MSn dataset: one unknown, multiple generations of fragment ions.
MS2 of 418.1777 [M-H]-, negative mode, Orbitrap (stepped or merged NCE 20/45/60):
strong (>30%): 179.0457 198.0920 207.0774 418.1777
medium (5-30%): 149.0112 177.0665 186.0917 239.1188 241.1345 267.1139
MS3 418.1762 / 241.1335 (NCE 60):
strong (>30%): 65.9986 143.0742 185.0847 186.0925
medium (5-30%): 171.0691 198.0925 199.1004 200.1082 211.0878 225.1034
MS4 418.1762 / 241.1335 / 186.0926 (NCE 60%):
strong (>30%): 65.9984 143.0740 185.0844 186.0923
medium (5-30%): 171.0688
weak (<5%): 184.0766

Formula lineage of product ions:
C24H24N3O4-, minus C9H7NO3 gives C15H17N2O-, minus C3H5N gives C12H12NO-
Q: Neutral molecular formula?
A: C24H25N3O4
Q: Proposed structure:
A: Cc1cc(C)c2[nH]c3c(c(=O)c2c1)CN(CC(=O)Nc1ccc2c(c1)OCCO2)CC3
